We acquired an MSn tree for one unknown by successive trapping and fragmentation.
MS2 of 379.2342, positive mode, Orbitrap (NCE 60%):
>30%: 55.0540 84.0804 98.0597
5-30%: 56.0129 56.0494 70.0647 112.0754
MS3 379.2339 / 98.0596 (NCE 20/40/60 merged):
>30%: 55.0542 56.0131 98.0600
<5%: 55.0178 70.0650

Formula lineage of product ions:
C19H31N4O4+, minus C14H23N3O3 gives C5H8NO+
{"adduct": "[M+H]+", "formula": "C19H30N4O4", "smiles": "COCC1(c2noc(C3CCN(C(=O)N4CCCC4)CC3)n2)CCOCC1"}
